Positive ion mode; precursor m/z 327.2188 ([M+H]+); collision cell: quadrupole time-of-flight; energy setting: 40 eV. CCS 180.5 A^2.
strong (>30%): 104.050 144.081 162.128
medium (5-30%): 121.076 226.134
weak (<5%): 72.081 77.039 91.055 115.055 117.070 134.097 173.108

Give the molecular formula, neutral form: C19H26N4O. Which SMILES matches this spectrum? CCN(CC)C(=O)C(c1ccccc1)N1CC(n2cc(C)cn2)C1. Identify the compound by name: N,N-diethyl-2-[3-(4-methyl-1H-pyrazol-1-yl)azetidin-1-yl]-2-phenylacetamide.
